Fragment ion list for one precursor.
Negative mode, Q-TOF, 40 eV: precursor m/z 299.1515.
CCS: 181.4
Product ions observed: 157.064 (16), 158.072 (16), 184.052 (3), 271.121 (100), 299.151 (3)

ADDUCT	[M-H]-
FORMULA	C16H20N4O2
SMILES	O=C(Nc1ccc2[nH]c(C3CCC3)nc2c1)C1CNCCO1
